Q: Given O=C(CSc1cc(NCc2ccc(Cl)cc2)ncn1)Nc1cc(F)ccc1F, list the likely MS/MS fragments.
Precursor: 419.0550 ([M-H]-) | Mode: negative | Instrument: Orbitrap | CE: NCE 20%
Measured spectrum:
- 184.9875 (16) C8H3F2OS-,
- 264.0368 (5) C12H11ClN3S-,
- 290.0164 (100) C13H9ClN3OS-,
- 345.0730 (12),
- 399.0504 (7) C19H13ClFN4OS-,
- 419.0558 (8) C19H14ClF2N4OS-
